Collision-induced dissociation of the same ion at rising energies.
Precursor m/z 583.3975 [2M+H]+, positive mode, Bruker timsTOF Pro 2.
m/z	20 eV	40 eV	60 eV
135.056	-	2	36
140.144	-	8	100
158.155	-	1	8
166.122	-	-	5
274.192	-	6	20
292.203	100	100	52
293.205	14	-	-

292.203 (C16H26N3O2+) is most intense at low collision energy but is overtaken by 140.144 (C9H18N+) at high collision energy.
- List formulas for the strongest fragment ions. 292.203 C16H26N3O2+, 274.192 C16H24N3O+, 140.144 C9H18N+, 135.056 C7H7N2O+
- So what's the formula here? C16H25N3O2
- Connectivity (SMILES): CC(C)(C)C1CCN(C(=O)NCc2cccnc2)CC1O
